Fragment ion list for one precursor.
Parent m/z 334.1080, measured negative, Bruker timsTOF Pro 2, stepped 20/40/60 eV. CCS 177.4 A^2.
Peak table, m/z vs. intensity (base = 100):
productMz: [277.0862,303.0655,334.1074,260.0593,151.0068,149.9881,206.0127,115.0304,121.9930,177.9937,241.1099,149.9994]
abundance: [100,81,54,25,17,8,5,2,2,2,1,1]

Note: [M-H]- assumed; M = 334.1080 + 1.0073 = 335.1153 Da.
Accurate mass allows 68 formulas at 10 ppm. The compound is C15H18ClN5O2 (+1.1 ppm, 9 rings plus double bonds).
Key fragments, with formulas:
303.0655 C14H12ClN4O2-, loss of methylamine (CH5N)
277.0862 C13H14ClN4O-, loss of C2H3NO
260.0593 C13H11ClN3O-, loss of C2H6N2O
206.0127 C9H5ClN3O-, loss of C6H12N2O
151.0068 C7H4ClN2-, loss of C8H13N3O2
Interpreted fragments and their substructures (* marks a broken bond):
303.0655 *C(=O)NC1CCN(C(=O)c2n[nH]c3ccc(Cl)cc23)CC1
277.0862 *NC1CCN(C(=O)c2n[nH]c3ccc(Cl)cc23)CC1
260.0593 *C1CCN(C(=O)c2n[nH]c3ccc(Cl)cc23)CC1
151.0068 *c1n[nH]c2ccc(Cl)cc12
Formula C15H18ClN5O2 - structure CNC(=O)NC1CCN(C(=O)c2n[nH]c3ccc(Cl)cc23)CC1.
